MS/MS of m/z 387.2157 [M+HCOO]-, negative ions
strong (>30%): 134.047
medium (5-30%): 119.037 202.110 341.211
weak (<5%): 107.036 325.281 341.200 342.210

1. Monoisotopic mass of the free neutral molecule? 342.2168
2. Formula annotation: C18H26N6O
3. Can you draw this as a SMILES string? c12ccc(N3CCC(C(=O)NC4CCCCCC4)CC3)nn1cnn2
4. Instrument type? Bruker timsTOF Pro 2
5. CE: 40 eV
6. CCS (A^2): 203.8
